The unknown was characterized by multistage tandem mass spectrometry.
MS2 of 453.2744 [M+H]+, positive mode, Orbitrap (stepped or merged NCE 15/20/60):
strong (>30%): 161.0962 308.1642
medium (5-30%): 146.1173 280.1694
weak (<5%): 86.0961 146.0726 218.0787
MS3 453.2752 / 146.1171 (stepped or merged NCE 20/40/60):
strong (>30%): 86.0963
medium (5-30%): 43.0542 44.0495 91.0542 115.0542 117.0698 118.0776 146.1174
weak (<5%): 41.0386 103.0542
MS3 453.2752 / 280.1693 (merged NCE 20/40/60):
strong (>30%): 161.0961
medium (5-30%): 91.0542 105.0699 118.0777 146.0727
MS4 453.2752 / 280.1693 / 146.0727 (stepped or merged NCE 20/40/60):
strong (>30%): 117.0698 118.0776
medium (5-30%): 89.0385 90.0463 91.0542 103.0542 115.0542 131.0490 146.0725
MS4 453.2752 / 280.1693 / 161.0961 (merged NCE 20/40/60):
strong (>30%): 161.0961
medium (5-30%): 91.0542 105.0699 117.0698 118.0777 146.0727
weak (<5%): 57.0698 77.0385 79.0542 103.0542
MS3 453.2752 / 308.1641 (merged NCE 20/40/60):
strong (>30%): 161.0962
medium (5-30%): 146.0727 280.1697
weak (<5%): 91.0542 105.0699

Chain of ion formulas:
C27H37N2O4+, minus C20H21NO2 gives C7H16NO2+
C27H37N2O4+, minus C8H15NO3 gives C19H22NO+, minus C9H12N gives C10H10O+
C27H37N2O4+, minus C8H15NO3 gives C19H22NO+, minus C8H9N gives C11H13O+
C27H37N2O4+, minus C7H15NO2 gives C20H22NO2+
Formula: C27H36N2O4
Smiles: C(CC(C)C)(NC(=O)C(Cc1ccccc1)NC(=O)c1ccc(C(C)(C)C)cc1)C(=O)OC
